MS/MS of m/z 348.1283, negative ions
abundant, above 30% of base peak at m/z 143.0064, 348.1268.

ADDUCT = [M-H]-
CANDIDATE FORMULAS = C18H21ClFN3O (-0.4 ppm), C15H24FNO5S (-1.0 ppm), C10H23Cl2F2N7 (-1.2 ppm), C13H18F3N5O3 (-1.7 ppm), C21H20ClN3 (+2.9 ppm); 30 CHNOPSFCl formulas within 5 ppm
FORMULA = C18H21ClFN3O
SMILES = Cc1cc(NC(=O)Cc2ccc(F)c(Cl)c2)n(C2CCCCC2)n1
INSTRUMENT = Orbitrap ID-X
COLLISION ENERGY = 20% (normalized)
